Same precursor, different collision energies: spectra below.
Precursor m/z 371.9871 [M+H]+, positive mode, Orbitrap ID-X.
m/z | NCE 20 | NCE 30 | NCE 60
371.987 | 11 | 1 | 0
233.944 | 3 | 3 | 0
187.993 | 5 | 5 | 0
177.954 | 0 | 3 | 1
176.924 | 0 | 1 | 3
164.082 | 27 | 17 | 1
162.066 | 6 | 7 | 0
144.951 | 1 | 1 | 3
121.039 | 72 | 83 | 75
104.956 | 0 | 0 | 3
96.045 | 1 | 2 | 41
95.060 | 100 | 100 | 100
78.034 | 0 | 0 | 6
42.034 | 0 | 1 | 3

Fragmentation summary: 164.082 C8H10N3O+, 121.039 C6H5N2O+, 95.060 C5H7N2+
Which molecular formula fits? C13H10ClN3O4S2
Identify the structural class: Organic acids and derivatives > Carboxylic acids and derivatives > Amino acids, peptides, and analogues
Canonical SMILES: CN1C(C(=O)Nc2ccccn2)=C(O)c2sc(Cl)cc2S1(=O)=O
Any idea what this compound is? Lornoxicam
